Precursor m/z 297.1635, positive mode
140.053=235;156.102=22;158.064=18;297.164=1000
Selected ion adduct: [M+H]+. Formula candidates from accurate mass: C15H24N2O2S (+1.3 ppm), C14H26ClFO3 (+2.6 ppm), C10H25ClN6S (+4.2 ppm); 14 CHNOPSFCl formulas within 5 ppm. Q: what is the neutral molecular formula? C15H24N2O2S. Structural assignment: CC(C)c1nc(CN2CCCC(CCC(=O)O)C2)cs1. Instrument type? Orbitrap ID-X. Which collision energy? NCE 20.
